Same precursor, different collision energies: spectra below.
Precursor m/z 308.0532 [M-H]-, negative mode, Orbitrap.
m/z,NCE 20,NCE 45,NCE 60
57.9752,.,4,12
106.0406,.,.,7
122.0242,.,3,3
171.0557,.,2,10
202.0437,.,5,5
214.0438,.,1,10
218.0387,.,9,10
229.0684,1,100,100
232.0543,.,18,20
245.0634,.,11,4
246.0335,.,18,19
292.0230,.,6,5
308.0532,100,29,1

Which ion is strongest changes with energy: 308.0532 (C13H14N3O2S2-) at the low end, 229.0684 (C12H11N3S-) at the high end.
1. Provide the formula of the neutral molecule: C13H15N3O2S2
2. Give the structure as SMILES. CSc1ncc(C)c(Nc2ccc(S(C)(=O)=O)cc2)n1
